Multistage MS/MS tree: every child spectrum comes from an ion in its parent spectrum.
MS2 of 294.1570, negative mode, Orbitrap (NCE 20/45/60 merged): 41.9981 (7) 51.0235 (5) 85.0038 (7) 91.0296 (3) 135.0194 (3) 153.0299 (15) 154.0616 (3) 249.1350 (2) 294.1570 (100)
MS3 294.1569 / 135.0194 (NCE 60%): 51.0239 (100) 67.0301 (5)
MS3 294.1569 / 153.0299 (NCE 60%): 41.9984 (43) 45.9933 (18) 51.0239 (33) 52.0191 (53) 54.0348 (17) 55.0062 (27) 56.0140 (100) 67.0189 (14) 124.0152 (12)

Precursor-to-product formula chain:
C13H20N5O3-, minus C7H17N3O gives C6H3N2O2-
C13H20N5O3-, minus C7H15N3 gives C6H5N2O3-
Q: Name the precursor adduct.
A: [M-H]-
Q: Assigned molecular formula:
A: C13H21N5O3
Q: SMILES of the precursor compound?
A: CCCc1[nH]nc(C(=O)N2CC(CN)CC2C)c1[N+](=O)[O-]
